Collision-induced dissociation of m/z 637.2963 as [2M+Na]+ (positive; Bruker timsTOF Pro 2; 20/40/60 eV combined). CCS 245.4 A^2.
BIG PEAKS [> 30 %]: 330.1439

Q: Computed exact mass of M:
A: 307.1532
Q: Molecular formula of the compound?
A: C15H21N3O4
Q: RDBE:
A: 7
